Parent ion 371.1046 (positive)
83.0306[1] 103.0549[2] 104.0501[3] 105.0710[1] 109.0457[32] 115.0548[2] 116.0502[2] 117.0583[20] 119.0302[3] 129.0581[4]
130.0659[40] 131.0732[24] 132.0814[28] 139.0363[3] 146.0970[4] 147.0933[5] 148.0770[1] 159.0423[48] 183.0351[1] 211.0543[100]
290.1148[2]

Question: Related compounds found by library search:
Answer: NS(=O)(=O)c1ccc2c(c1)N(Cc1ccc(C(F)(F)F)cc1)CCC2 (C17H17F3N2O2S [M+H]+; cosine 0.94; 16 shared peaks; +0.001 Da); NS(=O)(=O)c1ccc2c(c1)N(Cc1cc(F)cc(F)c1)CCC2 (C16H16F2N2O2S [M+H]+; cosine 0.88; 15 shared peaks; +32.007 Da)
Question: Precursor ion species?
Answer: [M+H]+
Question: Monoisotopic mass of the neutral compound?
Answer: 370.0963
Question: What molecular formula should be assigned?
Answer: C17H17F3N2O2S
Question: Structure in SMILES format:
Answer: NS(=O)(=O)c1ccc2c(c1)N(Cc1ccccc1C(F)(F)F)CCC2
Question: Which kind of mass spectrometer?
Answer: Bruker timsTOF Pro 2
Question: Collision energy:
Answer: 60 eV
Question: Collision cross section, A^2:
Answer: 174.7
